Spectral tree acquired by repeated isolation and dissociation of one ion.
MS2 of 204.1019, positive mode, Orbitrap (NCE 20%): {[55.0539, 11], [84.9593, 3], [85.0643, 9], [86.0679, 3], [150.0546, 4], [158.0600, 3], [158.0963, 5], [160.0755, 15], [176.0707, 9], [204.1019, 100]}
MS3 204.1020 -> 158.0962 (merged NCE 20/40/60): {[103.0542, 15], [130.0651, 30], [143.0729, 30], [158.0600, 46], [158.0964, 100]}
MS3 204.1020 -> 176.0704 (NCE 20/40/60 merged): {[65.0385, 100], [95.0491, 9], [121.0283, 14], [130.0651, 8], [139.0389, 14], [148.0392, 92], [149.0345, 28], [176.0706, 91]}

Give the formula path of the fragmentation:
C12H14NO2+ -(CH2O2)-> C11H12N+
C12H14NO2+ -(C2H4)-> C10H10NO2+
Note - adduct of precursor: [M+H-H2O]+
So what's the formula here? C12H15NO3
Connectivity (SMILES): O=C(O)c1ccc(N2CCC(O)CC2)cc1
